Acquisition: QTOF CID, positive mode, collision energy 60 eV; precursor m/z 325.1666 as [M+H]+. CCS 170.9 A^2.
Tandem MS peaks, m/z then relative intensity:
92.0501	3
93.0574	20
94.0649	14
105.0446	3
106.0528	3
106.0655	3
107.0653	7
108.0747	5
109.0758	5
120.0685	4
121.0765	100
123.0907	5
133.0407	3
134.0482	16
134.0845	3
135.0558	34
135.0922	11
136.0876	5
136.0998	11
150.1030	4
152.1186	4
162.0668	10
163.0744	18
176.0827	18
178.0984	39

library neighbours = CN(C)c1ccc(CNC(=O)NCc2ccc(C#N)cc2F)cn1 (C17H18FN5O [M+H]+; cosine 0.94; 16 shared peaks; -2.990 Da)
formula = C18H20N4O2
fragments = 178.0984 C9H12N3O+; 135.0558 C7H7N2O+; 121.0765 C7H9N2+
smiles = CN(C)c1ccc(CNC(=O)NCc2cc3ccccc3o2)cn1
name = 3-[(1-benzofuran-2-yl)methyl]-1-{[6-(dimethylamino)pyridin-3-yl]methyl}urea
